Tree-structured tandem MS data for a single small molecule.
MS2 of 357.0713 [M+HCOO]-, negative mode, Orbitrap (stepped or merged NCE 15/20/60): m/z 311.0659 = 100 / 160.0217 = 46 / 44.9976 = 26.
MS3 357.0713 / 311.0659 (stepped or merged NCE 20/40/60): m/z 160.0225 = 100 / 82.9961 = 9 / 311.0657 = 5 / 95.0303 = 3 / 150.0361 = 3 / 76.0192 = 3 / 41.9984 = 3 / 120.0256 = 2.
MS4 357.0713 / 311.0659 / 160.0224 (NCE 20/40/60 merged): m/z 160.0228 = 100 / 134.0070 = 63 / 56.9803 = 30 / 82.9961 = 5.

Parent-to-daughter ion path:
C18H14FN2O3S-, minus CH2O2 gives C17H12FN2OS-, minus C8H6FNO gives C9H6NS-
{"formula": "C17H13FN2OS", "name": "N-[(4-FLUOROPHENYL)METHYL]-6-(THIOPHEN-3-YL)PYRIDINE-3-CARBOXAMIDE", "smiles": "O=C(NCc1ccc(F)cc1)c1ccc(-c2ccsc2)nc1"}
